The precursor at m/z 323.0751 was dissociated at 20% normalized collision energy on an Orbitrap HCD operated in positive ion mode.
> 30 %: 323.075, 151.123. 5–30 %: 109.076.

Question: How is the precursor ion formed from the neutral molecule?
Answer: [M+H]+
Question: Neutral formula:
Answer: C15H19BrN2O
Question: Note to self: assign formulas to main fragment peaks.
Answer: 151.123 C9H15N2+, 109.076 C6H9N2+
Question: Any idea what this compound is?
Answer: 4-[4-(4-bromophenoxy)butyl]-3,5-dimethyl-1H-pyrazole
Question: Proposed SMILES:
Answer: Cc1n[nH]c(C)c1CCCCOc1ccc(Br)cc1
